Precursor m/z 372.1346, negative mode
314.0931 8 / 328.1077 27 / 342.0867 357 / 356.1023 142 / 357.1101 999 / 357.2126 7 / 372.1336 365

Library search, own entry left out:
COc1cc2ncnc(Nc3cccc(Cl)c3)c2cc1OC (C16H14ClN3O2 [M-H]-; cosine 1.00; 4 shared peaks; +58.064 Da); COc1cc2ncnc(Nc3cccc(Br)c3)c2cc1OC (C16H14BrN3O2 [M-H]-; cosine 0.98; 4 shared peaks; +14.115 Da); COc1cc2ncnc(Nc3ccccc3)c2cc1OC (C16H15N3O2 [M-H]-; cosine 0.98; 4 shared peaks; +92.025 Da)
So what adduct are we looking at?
[M-H]-
Formulas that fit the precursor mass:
C22H19N3O3 (-2.1 ppm), C15H16FN9O2 (+2.1 ppm), C16H33Cl2NS2 (-3.4 ppm), C12H20ClF4N7 (+3.7 ppm); 46 CHNOPSFCl formulas within 5 ppm
What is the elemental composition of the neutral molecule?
C22H19N3O3
Name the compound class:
Benzene and substituted derivatives / Diphenylethers
Write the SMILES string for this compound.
COc1cc2ncnc(Nc3ccc(Oc4ccccc4)cc3)c2cc1OC
Instrument:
Orbitrap ID-X
Energy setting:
NCE 30
